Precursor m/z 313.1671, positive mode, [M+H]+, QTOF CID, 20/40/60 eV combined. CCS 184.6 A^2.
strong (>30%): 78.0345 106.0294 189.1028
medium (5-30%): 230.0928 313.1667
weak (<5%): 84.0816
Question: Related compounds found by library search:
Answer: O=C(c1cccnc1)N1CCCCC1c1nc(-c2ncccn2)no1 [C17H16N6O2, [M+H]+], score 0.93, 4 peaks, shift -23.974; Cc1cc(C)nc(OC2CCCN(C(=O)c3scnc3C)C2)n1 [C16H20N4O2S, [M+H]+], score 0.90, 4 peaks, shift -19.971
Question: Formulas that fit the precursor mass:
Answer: C14H21FN4O3 (+0.2 ppm), C9H22ClFN8O (+2.9 ppm), C8H22FN8O2P (+3.5 ppm), C17H20N4O2 (+3.8 ppm), C14H21F5N2 (-8.5 ppm); 30 CHNOPSFCl formulas within 10 ppm
Question: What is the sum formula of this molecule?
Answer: C17H20N4O2
Question: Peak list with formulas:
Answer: 189.1028 C11H13N2O+, 106.0294 C6H4NO+, 78.0345 C5H4N+
Question: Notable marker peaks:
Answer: 84.0816 = tetrahydropyridinium (piperidine type)
Question: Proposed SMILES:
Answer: O=C(c1cccnc1)N1CCCCC1c1nnc(C2CCC2)o1
